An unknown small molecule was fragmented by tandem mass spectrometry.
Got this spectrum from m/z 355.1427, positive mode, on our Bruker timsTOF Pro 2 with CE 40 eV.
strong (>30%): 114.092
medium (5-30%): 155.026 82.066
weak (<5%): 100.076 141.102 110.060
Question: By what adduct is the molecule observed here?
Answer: [M+H]+
Question: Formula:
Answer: C17H23ClN2O4
Question: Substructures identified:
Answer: amide; methoxy; benzene ring; pyrrolidine; aryl chloride
Question: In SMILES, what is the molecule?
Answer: CNC(=O)C1(COC)CCCN1C(=O)Cc1cccc(OC)c1Cl
